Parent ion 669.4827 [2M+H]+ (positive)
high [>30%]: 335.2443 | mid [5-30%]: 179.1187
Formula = C18H30N4O2
Fragments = 335.2443 C18H31N4O2+, 179.1187 C10H15N2O+
Rdbe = 6
Smiles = CCC(CC)n1ncc(C(=O)N2CCC(N3CCC(O)C3)C2)c1C
Instrument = Bruker timsTOF Pro 2
Collision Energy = 40 eV
Ccs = 260.3
